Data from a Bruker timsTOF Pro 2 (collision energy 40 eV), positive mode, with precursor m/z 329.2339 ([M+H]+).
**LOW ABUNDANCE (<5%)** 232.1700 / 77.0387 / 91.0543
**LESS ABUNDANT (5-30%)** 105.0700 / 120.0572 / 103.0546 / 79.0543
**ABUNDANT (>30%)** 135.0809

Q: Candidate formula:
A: C19H28N4O
Q: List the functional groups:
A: methoxy; tertiary amine; benzene ring; piperidine
Q: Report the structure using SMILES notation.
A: n1c(C)nn(CC2CCCN(CCc3ccc(OC)cc3)C2)c1C
